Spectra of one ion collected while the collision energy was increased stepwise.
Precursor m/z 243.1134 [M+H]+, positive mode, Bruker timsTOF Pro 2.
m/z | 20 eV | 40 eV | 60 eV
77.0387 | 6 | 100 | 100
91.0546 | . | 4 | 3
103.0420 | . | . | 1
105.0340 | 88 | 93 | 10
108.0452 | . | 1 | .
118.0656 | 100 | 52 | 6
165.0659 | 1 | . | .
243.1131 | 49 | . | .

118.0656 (C8H8N+) is most intense at low collision energy but is overtaken by 77.0387 (C6H5+) at high collision energy.
- What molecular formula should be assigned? C14H14N2O2
- Elucidated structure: O(C)c1cccc(N(C)C(=O)c2ccccc2)n1
